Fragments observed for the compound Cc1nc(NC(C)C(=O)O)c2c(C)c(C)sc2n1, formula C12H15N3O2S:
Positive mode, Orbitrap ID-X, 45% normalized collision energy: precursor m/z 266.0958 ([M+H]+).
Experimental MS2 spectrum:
BEGIN PEAKS
266.095[3]
220.090[100]
195.059[6]
194.075[5]
193.080[17]
179.064[12]
178.032[4]
177.048[7]
153.048[3]
152.053[2]
END PEAKS
